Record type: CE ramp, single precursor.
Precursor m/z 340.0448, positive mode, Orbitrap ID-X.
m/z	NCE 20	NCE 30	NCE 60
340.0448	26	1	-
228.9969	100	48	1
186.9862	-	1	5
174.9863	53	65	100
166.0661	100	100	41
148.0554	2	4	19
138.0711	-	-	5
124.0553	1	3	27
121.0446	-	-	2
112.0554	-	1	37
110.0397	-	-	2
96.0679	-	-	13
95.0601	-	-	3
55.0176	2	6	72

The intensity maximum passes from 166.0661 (C9H9FNO+) at low energy to 174.9863 (C5H8BrN2+) at high energy.
ADDUCT: [M+H]+
FORMULA: C14H15BrFN3O
SMILES: Cc1nn(CCC(=O)Nc2ccc(F)cc2)c(C)c1Br
NAME: 3-(4-bromo-3,5-dimethyl-1H-pyrazol-1-yl)-N-(4-fluorophenyl)propanamide
